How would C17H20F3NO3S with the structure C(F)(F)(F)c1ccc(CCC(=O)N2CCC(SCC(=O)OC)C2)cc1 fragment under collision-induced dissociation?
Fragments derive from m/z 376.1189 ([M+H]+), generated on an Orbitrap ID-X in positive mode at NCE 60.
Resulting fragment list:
big peaks, over 30%:
70.0648 133.0445 153.0507 173.0571
mid-size peaks, 5 to 30%:
65.0383 68.0491 99.0260 100.0211 116.0525 144.0473 176.0739
small peaks, up to 5%:
87.0258 115.0208 127.0209 159.0417
